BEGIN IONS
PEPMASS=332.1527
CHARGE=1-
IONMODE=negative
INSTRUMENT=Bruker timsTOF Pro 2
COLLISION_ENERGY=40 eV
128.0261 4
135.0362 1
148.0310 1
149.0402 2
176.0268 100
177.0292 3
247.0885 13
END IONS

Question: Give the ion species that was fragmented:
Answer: [M-H]-
Question: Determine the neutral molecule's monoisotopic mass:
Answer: 333.1601
Question: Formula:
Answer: C16H20FN5O2
Question: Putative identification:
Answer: N-{3-fluoro-4-[1-(propan-2-yl)-1H-1,2,3,4-tetrazol-5-yl]phenyl}-3-methyloxolane-2-carboxamide
Question: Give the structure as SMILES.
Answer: CC1CCOC1C(=O)Nc1ccc(-c2nnnn2C(C)C)c(F)c1
